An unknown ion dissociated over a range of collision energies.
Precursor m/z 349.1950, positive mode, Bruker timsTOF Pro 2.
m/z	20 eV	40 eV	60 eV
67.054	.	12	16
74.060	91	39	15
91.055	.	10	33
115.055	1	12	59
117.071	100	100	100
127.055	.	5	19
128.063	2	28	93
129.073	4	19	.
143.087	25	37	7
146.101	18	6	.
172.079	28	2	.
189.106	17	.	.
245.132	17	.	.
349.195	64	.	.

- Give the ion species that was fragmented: [M+H]+
- Interpreted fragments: 245.132 C11H21N2O2S+, 189.106 C8H17N2OS+, 172.079 C8H14NOS+, 146.101 C7H16NS+, 143.087 C11H11+, 129.073 C7H13S+, 128.063 C10H8+, 127.055 C10H7+
- Identify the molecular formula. C19H28N2O2S
- Resolved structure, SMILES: CCSC1CCC(NC(=O)NC2CCOC(c3ccccc3)C2)C1
